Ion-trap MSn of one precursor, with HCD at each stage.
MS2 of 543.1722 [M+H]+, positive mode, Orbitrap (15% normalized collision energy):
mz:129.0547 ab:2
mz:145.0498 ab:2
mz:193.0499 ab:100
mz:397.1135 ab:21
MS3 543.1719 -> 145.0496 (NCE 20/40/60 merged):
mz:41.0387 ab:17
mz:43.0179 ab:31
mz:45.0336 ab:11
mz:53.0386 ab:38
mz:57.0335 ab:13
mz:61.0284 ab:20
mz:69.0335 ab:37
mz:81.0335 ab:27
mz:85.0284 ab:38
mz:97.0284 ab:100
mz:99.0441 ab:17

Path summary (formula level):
C24H31O14+ -(C18H22O10)-> C6H9O4+
Question: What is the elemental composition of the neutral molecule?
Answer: C24H30O14
Question: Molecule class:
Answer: Coumarins and derivatives / Coumarin glycosides
Question: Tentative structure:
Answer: OC1C(COC2OC(C)C(O)C(O)C2O)OC(Oc2cc3oc(=O)ccc3cc2OC)C(O)C1OC(C)=O
